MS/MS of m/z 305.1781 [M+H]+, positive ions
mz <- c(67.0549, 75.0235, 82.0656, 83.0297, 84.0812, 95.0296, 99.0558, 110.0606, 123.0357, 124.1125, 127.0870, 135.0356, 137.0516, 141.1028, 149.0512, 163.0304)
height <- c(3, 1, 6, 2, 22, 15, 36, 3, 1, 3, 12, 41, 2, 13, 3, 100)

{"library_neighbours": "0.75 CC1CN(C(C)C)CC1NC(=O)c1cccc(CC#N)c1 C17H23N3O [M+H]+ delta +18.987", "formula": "C16H21FN4O", "fragments": "163.0304 C8H4FN2O+; 135.0356 C7H4FN2+; 95.0296 C6H4F+; 84.0812 C5H10N+; 82.0656 C5H8N+; 67.0549 C5H7+", "name": "1-[3-(4-fluorophenyl)-1,2,4-oxadiazol-5-yl]-N-(propan-2-yl)piperidin-4-amine", "smiles": "CC(C)NC1CCN(c2nc(-c3ccc(F)cc3)no2)CC1", "instrument": "Bruker timsTOF Pro 2", "collision_energy": "40 eV", "ccs": "174.1"}
